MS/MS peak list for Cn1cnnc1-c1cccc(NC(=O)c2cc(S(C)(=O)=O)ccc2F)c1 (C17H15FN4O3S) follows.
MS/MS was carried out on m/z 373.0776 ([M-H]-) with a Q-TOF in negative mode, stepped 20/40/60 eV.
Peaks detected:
- pk 78.987 13 CH3O2S-
- pk 110.018 16
- pk 153.002 9 C7H5O2S-
- pk 157.984 9
- pk 173.008 100 C7H6FO2S-
- pk 199.062 4 C10H7N4O-
- pk 353.072 5 C17H13N4O3S-
- pk 373.078 71 C17H14FN4O3S-
